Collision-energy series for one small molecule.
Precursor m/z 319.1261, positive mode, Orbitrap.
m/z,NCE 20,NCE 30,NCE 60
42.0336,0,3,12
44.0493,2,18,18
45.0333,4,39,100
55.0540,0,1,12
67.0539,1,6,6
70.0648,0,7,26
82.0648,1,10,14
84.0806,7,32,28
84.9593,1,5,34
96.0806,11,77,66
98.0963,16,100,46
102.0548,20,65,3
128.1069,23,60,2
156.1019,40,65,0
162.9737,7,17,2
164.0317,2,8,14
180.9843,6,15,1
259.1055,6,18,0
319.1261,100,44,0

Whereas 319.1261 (C14H18F3N2O3+) is the most intense fragment under gentle conditions, 45.0333 (C2H5O+) prevails under harsh ones.
Question: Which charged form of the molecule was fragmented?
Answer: [M+H]+
Question: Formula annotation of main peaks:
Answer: 259.1055 C12H14F3N2O+, 164.0317 C6H5F3NO+, 156.1019 C8H14NO2+, 128.1069 C7H14NO+, 102.0548 C4H8NO2+, 98.0963 C6H12N+, 96.0806 C6H10N+, 84.0806 C5H10N+
Question: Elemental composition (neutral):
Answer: C14H17F3N2O3
Question: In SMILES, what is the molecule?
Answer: COCC(=O)N1CCC(COc2cccc(C(F)(F)F)n2)C1
